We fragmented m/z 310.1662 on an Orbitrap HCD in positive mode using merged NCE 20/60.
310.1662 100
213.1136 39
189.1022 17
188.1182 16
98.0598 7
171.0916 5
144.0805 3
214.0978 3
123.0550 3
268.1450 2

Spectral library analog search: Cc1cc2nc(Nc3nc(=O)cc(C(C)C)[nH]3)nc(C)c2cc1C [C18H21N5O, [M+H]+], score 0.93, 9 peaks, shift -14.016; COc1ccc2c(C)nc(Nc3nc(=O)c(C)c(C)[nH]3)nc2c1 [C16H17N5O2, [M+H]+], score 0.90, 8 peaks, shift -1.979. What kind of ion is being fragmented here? [M+H]+. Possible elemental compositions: C17H19N5O (-0.1 ppm), C9H20F5N5O (+0.4 ppm), C14H28FNOS2 (-2.3 ppm), C12H19F4N5 (+4.1 ppm), C14H25F2NO2S (+4.9 ppm); 11 CHNOPSFCl formulas within 5 ppm. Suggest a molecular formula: C17H19N5O. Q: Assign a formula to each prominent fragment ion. 188.1182 C11H14N3+; 171.0916 C11H11N2+. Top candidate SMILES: c1(=O)nc(Nc2nc(C)c3cc(C)cc(C)c3n2)[nH]c(C)c1C.
